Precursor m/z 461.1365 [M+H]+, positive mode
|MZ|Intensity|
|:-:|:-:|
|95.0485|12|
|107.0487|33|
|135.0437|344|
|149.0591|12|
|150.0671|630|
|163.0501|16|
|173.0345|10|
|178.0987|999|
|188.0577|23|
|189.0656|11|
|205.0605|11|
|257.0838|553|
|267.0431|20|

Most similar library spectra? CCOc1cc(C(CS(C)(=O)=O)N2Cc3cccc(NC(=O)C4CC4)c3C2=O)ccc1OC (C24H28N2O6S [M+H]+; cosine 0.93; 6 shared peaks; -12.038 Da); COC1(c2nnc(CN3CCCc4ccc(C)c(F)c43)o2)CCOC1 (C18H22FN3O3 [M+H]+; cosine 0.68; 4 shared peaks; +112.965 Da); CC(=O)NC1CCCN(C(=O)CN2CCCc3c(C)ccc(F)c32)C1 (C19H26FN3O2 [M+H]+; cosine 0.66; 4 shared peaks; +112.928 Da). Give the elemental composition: C22H24N2O7S. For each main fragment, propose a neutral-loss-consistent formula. 257.0838 C12H17O4S+, 178.0987 C11H14O2+, 150.0671 C9H10O2+, 135.0437 C8H7O2+, 107.0487 C7H7O+. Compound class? Isoindolines. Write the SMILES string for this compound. C(C(c1ccc(OC)c(OCC)c1)N1C(=O)c2cccc(NC(C)=O)c2C1=O)S(C)(=O)=O. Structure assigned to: Apremilast. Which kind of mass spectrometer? Orbitrap ID-X. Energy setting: stepped or merged NCE 15/20/60.
